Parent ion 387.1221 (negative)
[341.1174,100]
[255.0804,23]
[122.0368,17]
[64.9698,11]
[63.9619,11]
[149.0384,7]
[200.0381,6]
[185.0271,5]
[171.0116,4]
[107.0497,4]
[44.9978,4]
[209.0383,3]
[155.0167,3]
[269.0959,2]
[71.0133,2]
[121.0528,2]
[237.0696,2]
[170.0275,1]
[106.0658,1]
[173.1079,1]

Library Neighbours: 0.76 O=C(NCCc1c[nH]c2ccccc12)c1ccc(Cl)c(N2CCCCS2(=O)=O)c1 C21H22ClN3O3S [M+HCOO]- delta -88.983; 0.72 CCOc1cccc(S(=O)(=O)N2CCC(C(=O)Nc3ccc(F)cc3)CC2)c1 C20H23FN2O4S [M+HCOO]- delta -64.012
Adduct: [M+HCOO]-
Neutral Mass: 342.1249
Candidate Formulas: C18H27ClS2 (-1.1 ppm), C14H24ClFO6 (-1.9 ppm), C19H14N6O (+2.9 ppm), C15H22N2O5S (-3.1 ppm), C11H15F5N6O (+3.4 ppm); 39 CHNOPSFCl formulas within 5 ppm
Formula: C15H22N2O5S
Fragments: 341.1174 C15H21N2O5S-; 255.0804 C11H15N2O3S-; 64.9698 HO2S-
Groups: carboxylic acid; methoxy; tertiary amine; sulfonamide; benzene ring; piperazine
Smiles: COc1ccc(C)cc1S(=O)(=O)N1CCN(CCC(=O)O)CC1
Instrument: Orbitrap ID-X
Collision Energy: stepped or merged NCE 15/20/60
